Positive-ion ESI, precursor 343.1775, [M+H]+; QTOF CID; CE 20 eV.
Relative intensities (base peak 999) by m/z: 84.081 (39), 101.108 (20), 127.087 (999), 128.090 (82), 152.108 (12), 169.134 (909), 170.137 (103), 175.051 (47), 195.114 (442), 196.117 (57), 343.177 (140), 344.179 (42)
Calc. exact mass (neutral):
342.1692
What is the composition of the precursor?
C18H23N4O3+
Annotate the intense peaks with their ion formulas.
195.114 C10H15N2O2+; 175.051 C9H7N2O2+; 169.134 C9H17N2O+; 127.087 C6H11N2O+; 84.081 C5H10N+
What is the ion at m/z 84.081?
C5H10N+
Interpret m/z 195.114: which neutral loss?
C8H8N2O
Is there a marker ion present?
84.081 = tetrahydropyridinium (piperidine type)
Provide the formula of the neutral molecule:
C18H22N4O3
Unsaturation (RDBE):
10
Substructure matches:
amide, urea, benzene ring, piperidine
Name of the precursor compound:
N-[(1,2-benzoxazol-3-yl)methyl]-4-cyclopropaneamidopiperidine-1-carboxamide
Predicted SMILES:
O=C(NC1CCN(C(=O)NCc2noc3ccccc23)CC1)C1CC1
